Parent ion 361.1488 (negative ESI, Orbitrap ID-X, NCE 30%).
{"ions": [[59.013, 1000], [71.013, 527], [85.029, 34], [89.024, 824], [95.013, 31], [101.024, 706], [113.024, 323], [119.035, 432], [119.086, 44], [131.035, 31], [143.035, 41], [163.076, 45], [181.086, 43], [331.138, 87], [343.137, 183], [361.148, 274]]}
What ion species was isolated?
[M-H]-
Neutral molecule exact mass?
362.1577
Possible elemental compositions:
C10H22ClF3N8O (+1.0 ppm), C11H28FN4O4PS (+2.2 ppm), C18H23FN4OS (-4.4 ppm), C16H26O9 (-4.4 ppm); 38 CHNOPSFCl formulas within 5 ppm
State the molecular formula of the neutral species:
C16H26O9
Precursor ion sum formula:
C16H25O9-
What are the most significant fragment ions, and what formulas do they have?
343.137 C16H23O8-; 331.138 C15H23O8-; 119.035 C4H7O4-; 113.024 C5H5O3-; 101.024 C4H5O3-; 89.024 C3H5O3-; 71.013 C3H3O2-; 59.013 C2H3O2-
Which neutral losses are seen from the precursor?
H2O (water) to 343.137, CH2O (formaldehyde) to 331.138
Which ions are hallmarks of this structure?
113.024 = hexuronic-acid or hexose ring fragment; 59.013 = acetate or sugar cross-ring ion
Q: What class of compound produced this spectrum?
Terpene glycosides
Detected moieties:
carboxylic acid; alcohol; glycoside
Propose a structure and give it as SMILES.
CC1=C(COC2OC(CO)C(O)C(O)C2O)C(C(CO)C(=O)O)CC1
